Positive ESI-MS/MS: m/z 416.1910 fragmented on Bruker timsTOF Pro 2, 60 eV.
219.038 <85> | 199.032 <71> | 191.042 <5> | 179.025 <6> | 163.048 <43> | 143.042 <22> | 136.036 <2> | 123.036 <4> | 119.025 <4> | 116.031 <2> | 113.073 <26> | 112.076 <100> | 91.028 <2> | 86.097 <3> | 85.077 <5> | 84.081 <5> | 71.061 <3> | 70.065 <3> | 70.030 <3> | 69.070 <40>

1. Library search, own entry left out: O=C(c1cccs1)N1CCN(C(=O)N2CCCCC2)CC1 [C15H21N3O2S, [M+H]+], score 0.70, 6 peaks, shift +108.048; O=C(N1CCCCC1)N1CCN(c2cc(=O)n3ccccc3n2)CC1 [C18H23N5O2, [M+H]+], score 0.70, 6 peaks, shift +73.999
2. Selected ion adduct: [M+H]+
3. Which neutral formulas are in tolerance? C18H24F3N5O3 (+1.4 ppm), C18H30ClN5O2S (+6.9 ppm), C19H36Cl2FNOS (-10.0 ppm); 103 CHNOPSFCl formulas within 10 ppm
4. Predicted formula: C18H24F3N5O3
5. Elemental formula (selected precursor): C18H25F3N5O3+
6. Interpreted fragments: 219.038 C8H6F3N2O2+, 163.048 C6H6F3N2+, 112.076 C6H10NO+
7. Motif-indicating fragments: 84.081 = tetrahydropyridinium (piperidine type)
8. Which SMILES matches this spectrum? O=C(Nc1cccn(CC(F)(F)F)c1=O)N1CCN(C(=O)N2CCCCC2)CC1
9. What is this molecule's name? N-[2-oxo-1-(2,2,2-trifluoroethyl)-1,2-dihydropyridin-3-yl]-4-(piperidine-1-carbonyl)piperazine-1-carboxamide
